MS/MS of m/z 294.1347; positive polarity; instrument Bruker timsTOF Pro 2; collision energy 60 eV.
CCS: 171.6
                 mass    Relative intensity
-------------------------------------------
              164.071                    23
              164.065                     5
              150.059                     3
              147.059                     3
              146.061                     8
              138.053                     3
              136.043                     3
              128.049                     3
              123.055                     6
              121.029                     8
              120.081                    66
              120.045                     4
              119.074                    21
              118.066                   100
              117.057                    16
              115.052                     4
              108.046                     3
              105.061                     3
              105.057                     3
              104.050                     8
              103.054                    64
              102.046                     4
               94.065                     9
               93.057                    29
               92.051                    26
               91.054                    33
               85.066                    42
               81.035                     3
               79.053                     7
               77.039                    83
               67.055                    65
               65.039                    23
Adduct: [M+H]+
Formula: C15H19NO5
Smiles: CC(OCC1CCCO1)C(=O)Nc1ccc(C(=O)O)cc1
